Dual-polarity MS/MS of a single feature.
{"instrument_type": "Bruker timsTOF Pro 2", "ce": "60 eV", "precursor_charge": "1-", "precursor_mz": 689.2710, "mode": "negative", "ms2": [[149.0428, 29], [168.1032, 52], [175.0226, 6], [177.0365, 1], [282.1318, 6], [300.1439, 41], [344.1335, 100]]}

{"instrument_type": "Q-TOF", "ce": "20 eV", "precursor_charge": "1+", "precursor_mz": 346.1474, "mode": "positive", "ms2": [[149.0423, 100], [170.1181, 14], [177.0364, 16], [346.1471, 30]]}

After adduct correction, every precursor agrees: 345.1391 from 689.2710 as [2M-H]-, 345.1401 from 346.1474 as [M+H]+.
Question: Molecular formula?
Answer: C19H23NO3S
Question: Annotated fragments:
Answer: from the [M+H]+ precursor, 177.0364 C10H9OS+; 170.1181 C9H16NO2+; 149.0423 C9H9S+
Question: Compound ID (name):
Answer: 1-(3,4-dihydro-2H-1-benzothiopyran-4-carbonyl)-octahydro-1H-cyclopenta[b]pyridine-4-carboxylic acid
Question: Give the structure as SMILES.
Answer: C(=O)(C1CCSc2ccccc21)N1CCC(C(=O)O)C2CCCC21
